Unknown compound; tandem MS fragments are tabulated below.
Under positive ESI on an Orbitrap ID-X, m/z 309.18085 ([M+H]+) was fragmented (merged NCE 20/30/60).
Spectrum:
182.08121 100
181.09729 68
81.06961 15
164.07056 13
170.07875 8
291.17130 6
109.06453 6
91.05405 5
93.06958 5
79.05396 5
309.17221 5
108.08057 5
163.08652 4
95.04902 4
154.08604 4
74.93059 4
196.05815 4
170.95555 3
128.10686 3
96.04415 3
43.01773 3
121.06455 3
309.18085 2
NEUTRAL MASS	308.1736
PRECURSOR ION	C16H25N2O4+
FRAGMENTS	291.17130 C16H23N2O3+; 181.09729 C9H13N2O2+; 164.07056 C9H10NO2+; 109.06453 C7H9O+; 81.06961 C6H9+
NEUTRAL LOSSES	H2O (water) to 291.17130
FORMULA	C16H24N2O4
RDBE	6
GROUPS	amide; alcohol; pyridine
SMILES	CCc1[nH]c(=O)c(C(=O)NC2(CCO)CCOCC2)cc1C
